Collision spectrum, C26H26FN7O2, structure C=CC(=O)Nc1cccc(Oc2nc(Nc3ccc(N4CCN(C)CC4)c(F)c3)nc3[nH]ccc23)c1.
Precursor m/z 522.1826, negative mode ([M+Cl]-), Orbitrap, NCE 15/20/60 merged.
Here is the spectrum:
**high, over 30%** 486.204 / 323.141
**mid, 5 to 30%** 130.028
**low, up to 5%** 522.180 / 251.092 / 162.055 / 131.036 / 120.045
